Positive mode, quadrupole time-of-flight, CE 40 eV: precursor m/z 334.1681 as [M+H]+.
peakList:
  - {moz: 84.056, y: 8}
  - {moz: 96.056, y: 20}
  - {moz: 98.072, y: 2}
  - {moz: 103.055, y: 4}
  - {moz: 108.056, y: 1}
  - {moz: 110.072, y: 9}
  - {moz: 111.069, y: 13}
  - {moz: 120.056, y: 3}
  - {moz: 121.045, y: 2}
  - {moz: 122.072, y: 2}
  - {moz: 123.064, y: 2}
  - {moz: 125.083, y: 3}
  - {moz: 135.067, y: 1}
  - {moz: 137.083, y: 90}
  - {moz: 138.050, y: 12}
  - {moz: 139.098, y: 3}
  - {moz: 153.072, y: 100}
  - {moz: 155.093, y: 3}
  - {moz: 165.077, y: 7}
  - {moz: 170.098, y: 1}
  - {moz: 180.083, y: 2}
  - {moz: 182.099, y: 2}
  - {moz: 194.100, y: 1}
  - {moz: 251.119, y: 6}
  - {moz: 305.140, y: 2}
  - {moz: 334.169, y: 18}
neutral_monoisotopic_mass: 333.1601. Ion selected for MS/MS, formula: C16H21FN5O2+. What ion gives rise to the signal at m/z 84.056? C3H6N3+. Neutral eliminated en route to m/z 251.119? C3H5N3. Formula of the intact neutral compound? C16H20FN5O2. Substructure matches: amide, methoxy, secondary amine, benzene ring, aryl fluoride. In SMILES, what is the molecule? COc1ccc(CCNC(=O)C2Cn3c(C)nnc3CN2)cc1F.
